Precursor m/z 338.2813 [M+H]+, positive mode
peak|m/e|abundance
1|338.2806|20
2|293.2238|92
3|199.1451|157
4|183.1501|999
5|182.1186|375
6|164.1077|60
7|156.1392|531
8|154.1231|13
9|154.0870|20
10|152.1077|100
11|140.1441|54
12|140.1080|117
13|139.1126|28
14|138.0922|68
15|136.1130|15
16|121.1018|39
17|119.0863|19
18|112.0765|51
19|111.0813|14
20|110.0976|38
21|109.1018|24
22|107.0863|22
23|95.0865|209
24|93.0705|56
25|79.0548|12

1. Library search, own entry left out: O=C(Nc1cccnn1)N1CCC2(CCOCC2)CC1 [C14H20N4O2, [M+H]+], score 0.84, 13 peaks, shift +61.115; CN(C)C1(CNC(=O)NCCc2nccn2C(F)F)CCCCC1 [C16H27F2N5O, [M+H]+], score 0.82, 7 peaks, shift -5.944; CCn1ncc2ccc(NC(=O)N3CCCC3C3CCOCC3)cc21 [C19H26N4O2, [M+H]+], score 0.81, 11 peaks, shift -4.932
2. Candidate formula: C19H35N3O2
3. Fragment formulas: 183.1501 C10H19N2O+, 182.1186 C10H16NO2+, 156.1392 C9H18NO+
4. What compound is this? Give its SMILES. CN(C)CC1CCC(NC(=O)N2CCC3(CCOCC3)CC2)CC1
5. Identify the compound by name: N-{4-[(dimethylamino)methyl]cyclohexyl}-3-oxa-9-azaspiro[5.5]undecane-9-carboxamide
6. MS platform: Bruker timsTOF Pro 2
7. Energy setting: 40 eV
8. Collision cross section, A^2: 202.1
